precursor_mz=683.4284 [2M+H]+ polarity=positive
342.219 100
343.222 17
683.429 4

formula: C20H27N3O2
instrument: Bruker timsTOF Pro 2
collision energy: 20 eV
ccs: 266.1
